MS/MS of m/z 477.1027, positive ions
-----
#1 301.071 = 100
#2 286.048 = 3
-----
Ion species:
[M+H]+
What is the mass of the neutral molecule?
476.0955
Proposed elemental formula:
C22H20O12
Is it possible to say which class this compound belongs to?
Flavonoid glycosides
Structural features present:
carboxylic acid; phenol; alcohol; methoxy; glycoside; benzene ring
Inferred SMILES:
c1(-c2cc(=O)c3c(O)c(OC)c(OC4OC(C(=O)O)C(O)C(O)C4O)cc3o2)ccc(O)cc1
Name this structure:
6-O-Methylscutellarin
MS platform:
Orbitrap ID-X
Collision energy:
NCE 30
